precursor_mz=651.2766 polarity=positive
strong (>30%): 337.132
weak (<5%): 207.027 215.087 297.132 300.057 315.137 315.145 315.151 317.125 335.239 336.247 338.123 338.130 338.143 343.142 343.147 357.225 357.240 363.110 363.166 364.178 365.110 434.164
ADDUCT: [2M+Na]+
FORMULA: C18H19FN2O2
FRAGMENTS: 337.132 C18H19FN2NaO2+
SMILES: Cc1cccc(-c2cncc(C(=O)N3CC(F)CC3CO)c2)c1
INSTRUMENT: Bruker timsTOF Pro 2
COLLISION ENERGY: 40 eV
CCS: 253.6
